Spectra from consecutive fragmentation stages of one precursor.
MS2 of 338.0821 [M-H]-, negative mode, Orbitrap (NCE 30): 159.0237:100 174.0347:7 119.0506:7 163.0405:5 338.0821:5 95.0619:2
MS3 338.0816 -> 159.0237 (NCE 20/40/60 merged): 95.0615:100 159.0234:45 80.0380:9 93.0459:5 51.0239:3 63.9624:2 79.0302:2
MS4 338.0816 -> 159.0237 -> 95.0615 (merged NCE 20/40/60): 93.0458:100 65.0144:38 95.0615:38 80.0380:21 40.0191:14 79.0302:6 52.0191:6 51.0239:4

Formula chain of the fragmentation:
C14H16N3O5S- -(C9H9NO3)-> C5H7N2O2S- -(O2S)-> C5H7N2-
FORMULA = C14H17N3O5S
SMILES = S(=O)(=O)(NC(Cc1ccc(O)cc1)C(=O)O)c1cnn(C)c1C
